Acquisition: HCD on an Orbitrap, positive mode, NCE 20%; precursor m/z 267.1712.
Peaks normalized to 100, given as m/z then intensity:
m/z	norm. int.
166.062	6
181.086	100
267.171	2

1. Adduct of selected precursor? [M+H]+
2. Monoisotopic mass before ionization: 266.1630
3. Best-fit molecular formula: C14H22N2O3
4. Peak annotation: 181.086 C10H13O3+; 166.062 C9H10O3+
5. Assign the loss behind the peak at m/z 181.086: C4H10N2
6. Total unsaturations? 5
7. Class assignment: Benzenoids > Benzene and substituted derivatives > Phenylmethylamines
8. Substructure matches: methoxy, secondary amine, tertiary amine, benzene ring, piperazine
9. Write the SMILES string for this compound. C1CN(Cc2ccc(OC)c(OC)c2OC)CCN1
10. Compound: Trimetazidine
